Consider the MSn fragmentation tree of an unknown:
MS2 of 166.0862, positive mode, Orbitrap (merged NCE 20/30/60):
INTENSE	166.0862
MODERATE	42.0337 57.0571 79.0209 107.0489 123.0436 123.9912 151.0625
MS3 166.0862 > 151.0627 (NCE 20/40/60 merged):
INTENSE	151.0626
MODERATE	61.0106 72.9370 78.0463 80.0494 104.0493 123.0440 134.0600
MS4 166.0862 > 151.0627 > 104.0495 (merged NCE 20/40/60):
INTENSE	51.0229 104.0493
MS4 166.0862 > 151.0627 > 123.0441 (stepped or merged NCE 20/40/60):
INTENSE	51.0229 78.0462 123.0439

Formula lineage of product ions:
C9H12NO2+ -(CH3)-> C8H9NO2+ -(CH3O2)-> C7H6N+
C9H12NO2+ -(CH3)-> C8H9NO2+ -(CH2N)-> C7H7O2+
Adduct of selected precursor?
[M+H-H2O]+
Which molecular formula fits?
C9H13NO3
Q: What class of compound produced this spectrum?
Phenols
Classification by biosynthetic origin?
Alkaloids / Tyrosine alkaloids
Compound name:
DL-Adrenaline
Give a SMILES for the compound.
CNCC(O)c1ccc(O)c(O)c1
Organisms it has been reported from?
Vicia faba, Homo sapiens, Hemidesmus indicus
